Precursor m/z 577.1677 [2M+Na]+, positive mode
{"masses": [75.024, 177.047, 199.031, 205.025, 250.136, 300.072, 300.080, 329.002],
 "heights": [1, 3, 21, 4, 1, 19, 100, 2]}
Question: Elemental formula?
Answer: C13H15N3O2S
Question: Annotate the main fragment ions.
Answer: 199.031 C9H8N2NaS+, 177.047 C9H9N2S+
Question: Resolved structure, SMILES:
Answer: CC(CO)NC(=O)Nc1ncc(-c2ccccc2)s1
Question: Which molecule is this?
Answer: 3-(1-hydroxypropan-2-yl)-1-(5-phenyl-1,3-thiazol-2-yl)urea
Question: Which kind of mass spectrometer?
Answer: Bruker timsTOF Pro 2
Question: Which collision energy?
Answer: stepped 20/40/60 eV
